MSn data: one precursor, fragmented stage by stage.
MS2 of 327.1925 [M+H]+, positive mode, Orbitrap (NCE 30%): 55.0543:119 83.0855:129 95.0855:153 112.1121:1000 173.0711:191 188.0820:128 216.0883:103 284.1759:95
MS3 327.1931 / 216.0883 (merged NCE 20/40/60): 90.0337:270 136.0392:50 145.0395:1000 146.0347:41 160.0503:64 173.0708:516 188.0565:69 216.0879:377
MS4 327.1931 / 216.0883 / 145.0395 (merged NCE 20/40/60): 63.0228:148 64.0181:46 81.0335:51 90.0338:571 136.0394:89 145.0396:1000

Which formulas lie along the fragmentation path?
C17H23N6O+, minus C7H13N gives C10H10N5O+, minus C2H5N3 gives C8H5N2O+
{"formula": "C17H22N6O", "smiles": "C1CN(C(=O)Nc2cccc(-c3nnnn3CC)c2)CC1C1CC1"}
